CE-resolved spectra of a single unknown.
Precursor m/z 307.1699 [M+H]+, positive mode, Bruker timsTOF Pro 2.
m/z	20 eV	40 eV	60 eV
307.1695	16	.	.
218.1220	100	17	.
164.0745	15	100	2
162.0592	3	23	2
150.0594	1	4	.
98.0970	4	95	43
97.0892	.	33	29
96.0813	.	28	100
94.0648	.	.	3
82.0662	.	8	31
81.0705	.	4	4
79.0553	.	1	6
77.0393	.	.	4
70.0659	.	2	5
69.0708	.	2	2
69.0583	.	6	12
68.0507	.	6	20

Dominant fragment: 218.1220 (C10H20NO2S+) at low energy, 96.0813 (C6H10N+) at high energy.
Note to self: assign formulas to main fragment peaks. 218.1220 C10H20NO2S+; 164.0745 C6H14NO2S+; 162.0592 C6H12NO2S+; 98.0970 C6H12N+; 97.0892 C6H11N+; 96.0813 C6H10N+; 82.0662 C5H8N+; 69.0583 C4H7N+
Candidate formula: C13H26N2O4S
Write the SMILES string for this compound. S(=O)(=O)(CCCC)N1CCCC(N(C)CC(=O)O)CC1
